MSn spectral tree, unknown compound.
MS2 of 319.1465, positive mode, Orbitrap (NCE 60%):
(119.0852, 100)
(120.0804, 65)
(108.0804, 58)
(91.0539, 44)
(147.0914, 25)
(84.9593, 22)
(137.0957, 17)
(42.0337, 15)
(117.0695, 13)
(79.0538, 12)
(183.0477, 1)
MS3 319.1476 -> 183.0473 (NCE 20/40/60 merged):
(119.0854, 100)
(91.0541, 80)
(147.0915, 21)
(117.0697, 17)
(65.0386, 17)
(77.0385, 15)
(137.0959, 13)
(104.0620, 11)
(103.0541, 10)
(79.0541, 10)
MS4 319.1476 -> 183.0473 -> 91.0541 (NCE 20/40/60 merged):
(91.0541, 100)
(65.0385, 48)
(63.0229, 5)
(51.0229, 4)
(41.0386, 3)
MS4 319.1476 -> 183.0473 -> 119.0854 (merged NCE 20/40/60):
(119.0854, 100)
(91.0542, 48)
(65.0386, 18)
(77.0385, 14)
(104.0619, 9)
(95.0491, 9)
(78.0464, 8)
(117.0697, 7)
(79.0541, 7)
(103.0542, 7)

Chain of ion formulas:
C17H23N2O2S+ -(C8H12N2)-> C9H11O2S+ -(C2H4O2S)-> C7H7+
C17H23N2O2S+ -(C8H12N2)-> C9H11O2S+ -(O2S)-> C9H11+
1. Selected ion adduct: [M+H-H2O]+
2. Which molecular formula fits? C17H24N2O3S
3. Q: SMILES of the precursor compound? Cc1cc(C)c(S(=O)(=O)NCCC(O)c2cccn2C)cc1C
